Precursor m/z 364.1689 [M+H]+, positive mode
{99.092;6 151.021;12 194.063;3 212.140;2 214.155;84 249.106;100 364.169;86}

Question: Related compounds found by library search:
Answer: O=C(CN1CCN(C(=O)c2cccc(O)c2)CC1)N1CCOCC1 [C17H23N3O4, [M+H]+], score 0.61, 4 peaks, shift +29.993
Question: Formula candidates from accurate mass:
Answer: C18H25N3O3S (-0.1 ppm), C26H21NO (-1.9 ppm), C13H26ClN7OS (+2.2 ppm), C19H18FN7 (+2.3 ppm), C12H28Cl2FN5O2 (+3.3 ppm); 34 CHNOPSFCl formulas within 5 ppm
Question: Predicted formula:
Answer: C18H25N3O3S
Question: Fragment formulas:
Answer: 249.106 C13H17N2OS+; 214.155 C10H20N3O2+; 151.021 C8H7OS+
Question: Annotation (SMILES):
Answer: O=C(CN1CCN(C(=O)C2CC2c2ccsc2)CC1)N1CCOCC1
Question: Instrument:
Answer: Orbitrap ID-X
Question: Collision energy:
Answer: NCE 20
